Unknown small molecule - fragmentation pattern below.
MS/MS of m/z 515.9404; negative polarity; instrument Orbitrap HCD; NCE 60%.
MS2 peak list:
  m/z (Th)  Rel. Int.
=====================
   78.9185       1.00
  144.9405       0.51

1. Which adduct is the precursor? [M+Cl]-
2. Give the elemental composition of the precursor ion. C18H14BrCl3N5O2-
3. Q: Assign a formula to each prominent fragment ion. 144.9405 C3H2BrN2-, 78.9185 Br-
4. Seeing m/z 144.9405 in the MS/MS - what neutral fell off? C15H12Cl3N3O2
5. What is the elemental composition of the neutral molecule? C18H14BrCl2N5O2
6. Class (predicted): Organoheterocyclic compounds > Pyridines and derivatives > Pyrazolylpyridines
7. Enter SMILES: n1c(Br)cc(C(=O)Nc2c(C)cc(Cl)cc2C(=O)NC)n1-c1ncccc1Cl
8. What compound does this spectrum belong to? Chlorantraniliprole
